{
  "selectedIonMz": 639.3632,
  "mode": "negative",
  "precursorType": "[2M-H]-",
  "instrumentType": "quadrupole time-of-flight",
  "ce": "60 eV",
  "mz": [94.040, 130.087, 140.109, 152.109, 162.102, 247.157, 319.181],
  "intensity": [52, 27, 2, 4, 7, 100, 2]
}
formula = C16H24N4O3
fragments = 247.157 C13H19N4O-; 162.102 C9H12N3-; 152.109 C9H14NO-; 130.087 C6H12NO2-; 94.040 C4H4N3-
groups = carboxylic acid; amide; piperidine
smiles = CC(C)N(CCC(=O)O)C(=O)C1CCN(c2cnccn2)CC1
